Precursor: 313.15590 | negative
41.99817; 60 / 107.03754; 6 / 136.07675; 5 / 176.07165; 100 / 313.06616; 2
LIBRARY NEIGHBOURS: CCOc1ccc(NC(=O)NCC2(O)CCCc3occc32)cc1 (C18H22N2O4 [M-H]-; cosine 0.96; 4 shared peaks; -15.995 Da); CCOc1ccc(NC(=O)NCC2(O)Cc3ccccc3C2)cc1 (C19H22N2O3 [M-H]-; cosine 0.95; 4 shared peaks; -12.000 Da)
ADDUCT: [M-H]-
FORMULA: C18H22N2O3
FRAGMENTS: 176.07165 C10H10NO2-; 107.03754 C6H5NO-; 41.99817 CNO-
SMILES: CCOc1ccc(NC(=O)NCC(C)(O)c2ccccc2)cc1
NAME: 1-(4-ethoxyphenyl)-3-(2-hydroxy-2-phenylpropyl)urea
INSTRUMENT: Orbitrap ID-X
COLLISION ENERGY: NCE 20%
